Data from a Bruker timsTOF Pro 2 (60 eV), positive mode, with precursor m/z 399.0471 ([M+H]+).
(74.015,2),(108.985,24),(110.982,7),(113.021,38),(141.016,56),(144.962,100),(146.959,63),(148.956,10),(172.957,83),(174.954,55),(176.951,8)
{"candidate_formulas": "C18H14Cl2F2N2O2 (-0.5 ppm), C25H9F3S (+5.3 ppm), C14H9ClF6N4O (+7.3 ppm); 250 CHNOPSFCl formulas within 10 ppm", "formula": "C18H14Cl2F2N2O2", "fragments": "141.016 C7H3F2O+; 113.021 C6H3F2+", "smiles": "O=C(c1cc(F)ccc1F)N1CCN(C(=O)c2cccc(Cl)c2Cl)CC1", "name": "1-(2,3-dichlorobenzoyl)-4-(2,5-difluorobenzoyl)piperazine"}
